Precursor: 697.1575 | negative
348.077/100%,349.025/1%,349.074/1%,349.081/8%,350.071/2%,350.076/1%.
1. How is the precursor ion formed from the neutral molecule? [2M-H]-
2. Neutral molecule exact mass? 349.0829
3. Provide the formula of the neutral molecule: C16H16ClN3O4
4. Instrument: Bruker timsTOF Pro 2
5. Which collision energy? 40 eV
6. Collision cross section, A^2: 257.1
